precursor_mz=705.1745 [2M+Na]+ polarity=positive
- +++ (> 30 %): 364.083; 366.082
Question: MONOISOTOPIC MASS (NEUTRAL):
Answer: 341.0931
Question: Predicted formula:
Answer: C18H16ClN3O2
Question: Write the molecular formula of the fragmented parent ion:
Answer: C36H32Cl2N6NaO4+
Question: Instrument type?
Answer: Bruker timsTOF Pro 2
Question: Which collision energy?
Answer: 40 eV
Question: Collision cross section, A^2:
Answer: 272.7
